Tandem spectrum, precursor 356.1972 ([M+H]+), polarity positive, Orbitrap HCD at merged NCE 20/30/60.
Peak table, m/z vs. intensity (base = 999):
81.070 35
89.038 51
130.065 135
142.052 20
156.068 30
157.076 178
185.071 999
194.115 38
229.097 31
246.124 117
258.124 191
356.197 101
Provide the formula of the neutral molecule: C20H25N3O3. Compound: 10-[3-methyl-4-(1H-pyrazol-1-yl)benzoyl]-3,7-dioxa-10-azaspiro[5.6]dodecane. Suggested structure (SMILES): Cc1cc(C(=O)N2CCOC3(CCOCC3)CC2)ccc1-n1cccn1.
